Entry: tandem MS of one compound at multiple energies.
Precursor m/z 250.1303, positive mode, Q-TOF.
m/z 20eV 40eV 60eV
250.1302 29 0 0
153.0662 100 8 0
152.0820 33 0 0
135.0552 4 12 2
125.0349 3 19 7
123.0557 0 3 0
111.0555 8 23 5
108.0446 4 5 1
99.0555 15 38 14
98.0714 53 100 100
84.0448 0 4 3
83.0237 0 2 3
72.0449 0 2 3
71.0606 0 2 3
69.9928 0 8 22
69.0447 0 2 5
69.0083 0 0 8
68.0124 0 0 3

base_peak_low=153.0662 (C7H9N2O2+); base_peak_high=98.0714 (C4H8N3+)
Which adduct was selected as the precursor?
[M+H]+
Formula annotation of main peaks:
153.0662 C7H9N2O2+, 152.0820 C7H10N3O+, 135.0552 C7H7N2O+, 125.0349 C5H5N2O2+, 111.0555 C5H7N2O+, 99.0555 C4H7N2O+, 98.0714 C4H8N3+
Elemental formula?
C11H15N5O2
Putative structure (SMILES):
Cc1nc(C)n(CCC(=O)Nc2cc(C)on2)n1
